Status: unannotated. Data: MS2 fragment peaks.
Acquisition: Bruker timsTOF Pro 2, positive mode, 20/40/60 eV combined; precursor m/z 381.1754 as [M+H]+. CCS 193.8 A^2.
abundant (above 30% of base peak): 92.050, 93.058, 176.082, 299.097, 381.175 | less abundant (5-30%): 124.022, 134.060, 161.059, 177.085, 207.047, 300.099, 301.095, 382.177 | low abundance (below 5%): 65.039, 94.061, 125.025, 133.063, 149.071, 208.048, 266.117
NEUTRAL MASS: 380.1671
PRECURSOR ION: C21H25N4OS+
FRAGMENTS: 299.097 C15H15N4OS+, 176.082 C9H10N3O+, 93.058 C6H7N+
FORMULA: C21H24N4OS
RDBE: 12
GROUPS: methoxy; thioether; benzene ring; pyridine
SMILES: COc1ccc(-c2nnc(SCc3cccnc3)n2C2CCCCC2)cc1
NAME: 3-({[4-cyclohexyl-5-(4-methoxyphenyl)-4H-1,2,4-triazol-3-yl]sulfanyl}methyl)pyridine
